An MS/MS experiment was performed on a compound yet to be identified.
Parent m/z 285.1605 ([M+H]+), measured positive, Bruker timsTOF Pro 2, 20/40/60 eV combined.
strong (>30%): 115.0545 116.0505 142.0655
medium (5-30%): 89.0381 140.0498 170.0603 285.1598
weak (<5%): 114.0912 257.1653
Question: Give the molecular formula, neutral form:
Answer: C17H20N2O2
Question: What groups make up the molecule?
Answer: amide, nitrile, benzene ring
Question: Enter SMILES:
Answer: CC1COCCN(C(=O)C2(c3ccc(C#N)cc3)CC2)C1
